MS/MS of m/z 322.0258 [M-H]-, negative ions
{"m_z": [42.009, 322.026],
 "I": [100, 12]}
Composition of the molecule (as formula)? C13H11Cl2N5O. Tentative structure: Cn1nnnc1NCc1ccc(-c2ccc(Cl)cc2Cl)o1. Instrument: Orbitrap ID-X. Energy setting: NCE 15/20/30/60 merged.
